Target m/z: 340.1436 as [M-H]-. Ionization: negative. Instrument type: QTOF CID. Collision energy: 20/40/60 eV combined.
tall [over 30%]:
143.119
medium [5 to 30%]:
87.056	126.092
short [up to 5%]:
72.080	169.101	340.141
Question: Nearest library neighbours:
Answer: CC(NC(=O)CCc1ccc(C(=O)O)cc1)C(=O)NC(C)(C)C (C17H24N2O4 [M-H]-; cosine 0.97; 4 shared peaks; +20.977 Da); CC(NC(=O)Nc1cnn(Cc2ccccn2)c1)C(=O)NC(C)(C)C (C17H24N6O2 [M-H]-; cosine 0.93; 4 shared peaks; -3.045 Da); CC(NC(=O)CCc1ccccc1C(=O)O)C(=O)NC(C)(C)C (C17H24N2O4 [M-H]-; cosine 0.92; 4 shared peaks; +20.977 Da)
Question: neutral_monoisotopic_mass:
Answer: 341.1506
Question: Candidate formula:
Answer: C16H24ClN3O3
Question: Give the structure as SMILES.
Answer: COc1cc(Cl)ccc1CNC(=O)NC(C)C(=O)NC(C)(C)C
Question: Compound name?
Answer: N-tert-butyl-2-({[(4-chloro-2-methoxyphenyl)methyl]carbamoyl}amino)propanamide
